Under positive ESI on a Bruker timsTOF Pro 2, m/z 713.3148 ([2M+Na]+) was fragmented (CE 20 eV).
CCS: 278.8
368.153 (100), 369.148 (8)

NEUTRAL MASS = 345.1623
FORMULA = C17H23N5OS
FRAGMENTS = 368.153 C17H23N5NaOS+
